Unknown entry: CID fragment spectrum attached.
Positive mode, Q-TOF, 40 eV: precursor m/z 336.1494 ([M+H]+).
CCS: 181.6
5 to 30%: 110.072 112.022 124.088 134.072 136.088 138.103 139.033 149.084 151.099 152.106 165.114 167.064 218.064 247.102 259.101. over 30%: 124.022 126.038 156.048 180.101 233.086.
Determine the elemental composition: C15H21N5O2S
Which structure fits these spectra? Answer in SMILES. COC(C)c1nc(CN2CCN(c3cnn(C)c3)C(=O)C2)cs1
